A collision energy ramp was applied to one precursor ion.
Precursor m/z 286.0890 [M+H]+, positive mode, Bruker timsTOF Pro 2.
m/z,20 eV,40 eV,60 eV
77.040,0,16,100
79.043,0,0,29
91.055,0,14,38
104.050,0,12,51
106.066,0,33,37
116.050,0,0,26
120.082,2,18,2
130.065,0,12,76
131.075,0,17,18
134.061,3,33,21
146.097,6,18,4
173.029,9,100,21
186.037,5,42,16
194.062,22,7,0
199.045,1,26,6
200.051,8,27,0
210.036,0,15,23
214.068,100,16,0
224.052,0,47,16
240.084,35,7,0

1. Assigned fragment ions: 240.084 C12H12F2NO2+, 224.052 C11H8F2NO2+, 214.068 C10H10F2NO2+, 199.045 C9H7F2NO2+, 186.037 C8H6F2NO2+, 173.029 C7H5F2NO2+, 130.065 C9H8N+
2. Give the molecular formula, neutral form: C13H13F2NO4
3. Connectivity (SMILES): C=CCOC(C)C(=O)Nc1ccc2c(c1)OC(F)(F)O2
